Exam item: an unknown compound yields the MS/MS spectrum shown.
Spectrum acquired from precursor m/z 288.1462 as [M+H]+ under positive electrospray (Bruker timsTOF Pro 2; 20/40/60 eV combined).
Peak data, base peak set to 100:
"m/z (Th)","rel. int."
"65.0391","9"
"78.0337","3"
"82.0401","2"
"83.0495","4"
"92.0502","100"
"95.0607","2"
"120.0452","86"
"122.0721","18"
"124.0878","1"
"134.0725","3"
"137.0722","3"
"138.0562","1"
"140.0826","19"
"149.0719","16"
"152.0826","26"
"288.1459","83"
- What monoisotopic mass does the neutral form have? 287.1382
- Write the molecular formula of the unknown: C14H17N5O2
- Which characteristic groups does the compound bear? amide, pyridine
- Any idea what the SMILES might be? Cc1ncccc1C(=O)NCC1CCOC1c1ncn[nH]1
